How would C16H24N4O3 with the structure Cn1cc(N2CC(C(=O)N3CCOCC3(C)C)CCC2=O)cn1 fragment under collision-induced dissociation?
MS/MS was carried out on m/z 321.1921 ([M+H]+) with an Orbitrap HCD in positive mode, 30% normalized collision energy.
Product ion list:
**intense (>30%)** 110.0709, 140.0703, 321.1920, 212.1276
**moderate (5-30%)** 196.1079, 137.0594, 145.0969, 178.0978, 116.1069
